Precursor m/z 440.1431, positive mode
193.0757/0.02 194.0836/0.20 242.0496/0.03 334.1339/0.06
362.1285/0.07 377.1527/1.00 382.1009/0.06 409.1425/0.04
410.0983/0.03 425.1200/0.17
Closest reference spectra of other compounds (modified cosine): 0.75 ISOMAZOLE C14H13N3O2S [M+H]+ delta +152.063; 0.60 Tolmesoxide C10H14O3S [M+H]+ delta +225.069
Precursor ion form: [M+H]+
Suggest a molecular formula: C26H21N3O2S
Peak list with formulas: 425.1200 C25H19N3O2S+; 382.1009 C23H16N3OS+; 377.1527 C25H19N3O+; 362.1285 C24H16N3O+; 334.1339 C23H16N3+; 194.0836 C13H10N2+
Number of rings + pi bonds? 18
Which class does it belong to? Azoles / Imidazoles
Structure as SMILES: c1cc2cc(-c3nc(-c4ccc([S+](C)[O-])cc4)[nH]c3-c3ccncc3)ccc2cc1OC
MS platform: Orbitrap ID-X
Collision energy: 60% (normalized)
